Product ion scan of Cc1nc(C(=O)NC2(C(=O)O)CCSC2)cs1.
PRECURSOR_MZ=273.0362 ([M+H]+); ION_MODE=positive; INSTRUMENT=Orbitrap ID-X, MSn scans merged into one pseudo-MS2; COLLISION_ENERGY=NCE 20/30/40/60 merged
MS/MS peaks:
44.979 15
56.979 69
85.011 25
102.037 9
114.967 9
126.001 39
144.011 100
167.994 15
184.025 9
209.020 64
227.031 88
273.036 8
